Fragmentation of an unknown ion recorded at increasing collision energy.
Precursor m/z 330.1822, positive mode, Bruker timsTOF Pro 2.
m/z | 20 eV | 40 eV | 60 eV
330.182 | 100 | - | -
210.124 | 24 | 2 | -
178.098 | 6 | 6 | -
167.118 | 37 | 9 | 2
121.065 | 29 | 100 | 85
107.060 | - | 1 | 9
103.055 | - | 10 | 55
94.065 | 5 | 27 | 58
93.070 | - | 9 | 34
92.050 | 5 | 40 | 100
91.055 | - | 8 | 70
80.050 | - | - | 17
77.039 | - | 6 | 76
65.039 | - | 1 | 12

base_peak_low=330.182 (C18H24N3O3+); base_peak_high=92.050 (C6H6N+)
{"adduct": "[M+H]+", "formula": "C18H23N3O3", "smiles": "COCCN(Cc1cccnc1)C(=O)NC1CCCc2occc21", "name": "1-(2-methoxyethyl)-1-[(pyridin-3-yl)methyl]-3-(4,5,6,7-tetrahydro-1-benzofuran-4-yl)urea"}
